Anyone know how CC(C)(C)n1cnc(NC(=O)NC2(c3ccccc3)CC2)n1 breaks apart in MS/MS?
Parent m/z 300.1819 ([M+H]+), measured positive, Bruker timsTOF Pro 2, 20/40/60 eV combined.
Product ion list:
85.052 14 C2H5N4+
91.055 9 C7H7+
111.031 16 C3H3N4O+
115.055 20 C9H7+
117.070 20 C9H9+
119.073 3 C8H9N+
134.097 100 C9H12N+
201.114 3
244.120 21 C12H14N5O+
300.183 5 C16H22N5O+
